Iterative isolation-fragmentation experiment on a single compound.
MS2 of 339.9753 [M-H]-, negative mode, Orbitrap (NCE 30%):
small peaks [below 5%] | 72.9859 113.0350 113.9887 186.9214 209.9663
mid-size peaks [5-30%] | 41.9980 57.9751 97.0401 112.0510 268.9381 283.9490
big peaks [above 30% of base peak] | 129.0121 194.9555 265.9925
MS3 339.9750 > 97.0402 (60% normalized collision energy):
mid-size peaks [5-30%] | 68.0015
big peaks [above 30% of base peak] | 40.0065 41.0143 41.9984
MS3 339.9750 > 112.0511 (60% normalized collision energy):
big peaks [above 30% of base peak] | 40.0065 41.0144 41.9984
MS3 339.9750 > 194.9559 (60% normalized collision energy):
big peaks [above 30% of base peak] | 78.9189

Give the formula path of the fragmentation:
C12H11BrN3O2S- -(C8H6BrNOS)-> C4H5N2O-
Elemental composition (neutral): C12H12BrN3O2S. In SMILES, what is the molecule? CCc1nnc(SCC(=O)Nc2cccc(Br)c2)o1.
